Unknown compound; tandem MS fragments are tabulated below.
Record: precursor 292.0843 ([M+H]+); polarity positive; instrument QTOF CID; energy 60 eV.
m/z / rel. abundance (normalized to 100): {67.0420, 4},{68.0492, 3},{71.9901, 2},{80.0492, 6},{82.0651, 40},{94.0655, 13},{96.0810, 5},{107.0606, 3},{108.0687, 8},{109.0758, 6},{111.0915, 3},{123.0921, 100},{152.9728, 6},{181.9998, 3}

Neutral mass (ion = [M+H]+): 292.0843 - 1.0073 = 291.0770 Da.
Accurate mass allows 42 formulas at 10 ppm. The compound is C10H12F3N5S (+1.6 ppm, 6 rings plus double bonds).
Product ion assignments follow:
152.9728 C3F3N2S+, loss of C7H13N3
123.0921 C7H11N2+, loss of C3H2F3N3S
109.0758 C6H9N2+, loss of C4H4F3N3S
94.0655 C6H8N+, loss of C4H5F3N4S
80.0492 C5H6N+, loss of C5H7F3N4S
Here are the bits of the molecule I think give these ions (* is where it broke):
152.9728 *c1nnc(C(F)(F)F)s1
123.0921 *Cc1c(C)nn(C)c1C
109.0758 *c1c(C)nn(C)c1C
Structure: Cc1nn(C)c(C)c1CNc1nnc(C(F)(F)F)s1 (C10H12F3N5S).
